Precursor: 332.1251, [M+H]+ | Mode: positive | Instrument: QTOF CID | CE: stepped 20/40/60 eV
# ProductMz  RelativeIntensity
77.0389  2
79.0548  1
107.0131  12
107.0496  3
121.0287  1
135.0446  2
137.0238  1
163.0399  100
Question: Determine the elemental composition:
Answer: C16H17N3O5
Question: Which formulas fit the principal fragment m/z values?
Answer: 163.0399 C9H7O3+, 107.0131 C6H3O2+
Question: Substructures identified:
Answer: amide, benzene ring, morpholine
Question: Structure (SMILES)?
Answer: Cc1nnc(C2COCCN2C(=O)c2cccc3c2OCCO3)o1
